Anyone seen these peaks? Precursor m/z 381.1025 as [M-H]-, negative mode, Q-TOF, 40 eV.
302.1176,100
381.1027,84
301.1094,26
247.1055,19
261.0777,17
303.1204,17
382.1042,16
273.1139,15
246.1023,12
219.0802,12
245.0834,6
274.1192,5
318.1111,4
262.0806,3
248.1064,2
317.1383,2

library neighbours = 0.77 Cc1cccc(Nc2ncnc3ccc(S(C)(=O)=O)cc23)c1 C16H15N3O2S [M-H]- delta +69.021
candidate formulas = C19H18N4O3S (-0.5 ppm), C17H12F2N8O (-1.1 ppm), C10H19ClN8O6 (-4.8 ppm), C15H19F4N2O3P (+7.4 ppm); 156 CHNOPSFCl formulas within 10 ppm
formula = C19H18N4O3S
fragments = 302.1176 C18H14N4O-; 301.1094 C18H13N4O-; 273.1139 C17H13N4-; 261.0777 C15H9N4O-; 246.1023 C16H12N3-; 245.0834 C15H9N4-
smiles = c1(S(C)(=O)=O)ccc2ncnc(Nc3cccc(N4CCCC4=O)c3)c2c1
